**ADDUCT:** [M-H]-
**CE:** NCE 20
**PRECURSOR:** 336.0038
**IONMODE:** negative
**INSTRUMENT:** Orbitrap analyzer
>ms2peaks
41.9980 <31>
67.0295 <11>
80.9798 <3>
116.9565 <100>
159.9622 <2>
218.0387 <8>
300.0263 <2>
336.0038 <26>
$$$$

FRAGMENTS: 116.9565 C4H2ClS-; 67.0295 C3H3N2-; 41.9980 CNO-
DIAGNOSTIC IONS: 41.9980 = cyanate
FORMULA: C14H12ClN3OS2
GROUPS: amide, thiophene, pyrazole, aryl chloride
SMILES: O=C(NCC(c1cccs1)n1cccn1)c1ccc(Cl)s1
